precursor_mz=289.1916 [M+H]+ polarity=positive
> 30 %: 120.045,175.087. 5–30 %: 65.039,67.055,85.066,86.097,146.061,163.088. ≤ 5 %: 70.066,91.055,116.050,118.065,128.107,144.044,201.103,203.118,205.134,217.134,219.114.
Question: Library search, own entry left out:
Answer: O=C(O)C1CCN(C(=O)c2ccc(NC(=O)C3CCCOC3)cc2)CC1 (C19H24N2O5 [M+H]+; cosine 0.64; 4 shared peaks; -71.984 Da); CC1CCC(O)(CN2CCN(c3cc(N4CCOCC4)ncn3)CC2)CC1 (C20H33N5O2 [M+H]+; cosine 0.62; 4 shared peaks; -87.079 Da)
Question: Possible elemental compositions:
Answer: C17H24N2O2 (+1.9 ppm), C16H29ClO2 (-4.5 ppm), C12H25ClN6 (+4.9 ppm), C12H24F4N2O (+6.4 ppm), C10H21FN8O (+7.2 ppm); 10 CHNOPSFCl formulas within 10 ppm
Question: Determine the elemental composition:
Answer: C17H24N2O2
Question: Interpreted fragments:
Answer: 175.087 C10H11N2O+; 120.045 C7H6NO+; 67.055 C5H7+
Question: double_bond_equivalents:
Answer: 7
Question: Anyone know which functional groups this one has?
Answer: tertiary amine; nitrile; benzene ring
Question: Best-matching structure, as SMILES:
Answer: CC(C)N(CCOc1ccc(C#N)cc1)C1CCOCC1
Question: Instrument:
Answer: Bruker timsTOF Pro 2
Question: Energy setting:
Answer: 40 eV
Question: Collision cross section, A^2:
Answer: 176.8
